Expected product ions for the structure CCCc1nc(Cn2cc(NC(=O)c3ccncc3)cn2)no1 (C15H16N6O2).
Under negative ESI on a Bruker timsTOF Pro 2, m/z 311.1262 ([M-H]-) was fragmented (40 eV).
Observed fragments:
m/z 107.036, h 6 / m/z 108.021, h 5 /
m/z 111.057, h 100 / m/z 146.036, h 2 /
m/z 187.062, h 6 / m/z 214.074, h 6
CCS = 181.2
